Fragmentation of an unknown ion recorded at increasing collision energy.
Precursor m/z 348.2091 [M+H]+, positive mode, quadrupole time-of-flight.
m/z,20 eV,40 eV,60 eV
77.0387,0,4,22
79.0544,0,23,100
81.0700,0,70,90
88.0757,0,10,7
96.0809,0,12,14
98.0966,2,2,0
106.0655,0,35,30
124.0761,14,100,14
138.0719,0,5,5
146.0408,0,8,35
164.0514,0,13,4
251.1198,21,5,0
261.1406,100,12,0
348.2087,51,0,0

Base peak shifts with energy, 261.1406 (C15H18FN2O+) first, then 79.0544 (C6H7+) at the top of the ramp.
Q: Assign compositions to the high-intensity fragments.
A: 261.1406 C15H18FN2O+; 251.1198 C13H16FN2O2+; 164.0514 C9H7FNO+; 146.0408 C9H5FN+; 124.0761 C7H10NO+; 106.0655 C7H8N+; 96.0809 C6H10N+; 81.0700 C6H9+
Q: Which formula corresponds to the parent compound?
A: C19H26FN3O2
Q: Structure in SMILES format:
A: c1ccc(F)c(C(CNC(=O)N2CCC3CC3C2)N2CCOCC2)c1
Q: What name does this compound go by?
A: N-[2-(2-fluorophenyl)-2-(morpholin-4-yl)ethyl]-3-azabicyclo[4.1.0]heptane-3-carboxamide
